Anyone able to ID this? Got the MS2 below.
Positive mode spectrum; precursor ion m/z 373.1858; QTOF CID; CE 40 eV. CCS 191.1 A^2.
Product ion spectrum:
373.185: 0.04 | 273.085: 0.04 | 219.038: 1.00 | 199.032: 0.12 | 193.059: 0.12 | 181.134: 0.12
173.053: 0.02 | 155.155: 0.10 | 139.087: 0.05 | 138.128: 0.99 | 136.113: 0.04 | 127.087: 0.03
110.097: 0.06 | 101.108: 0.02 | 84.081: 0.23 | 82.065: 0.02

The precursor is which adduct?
[M+H]+
Neutral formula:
C17H23F3N4O2
Structure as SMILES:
COc1cc(C(F)(F)F)ncc1NC(=O)NC1CCN(CC2CC2)CC1
